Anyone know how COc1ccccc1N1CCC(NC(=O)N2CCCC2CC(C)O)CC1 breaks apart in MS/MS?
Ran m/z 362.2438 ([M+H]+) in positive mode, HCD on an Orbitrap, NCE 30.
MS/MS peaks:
• 233.1286[999]
• 130.1223[169]
• 291.1709[64]
• 142.0860[55]
• 190.1226[32]
• 114.0547[27]
• 116.1066[22]
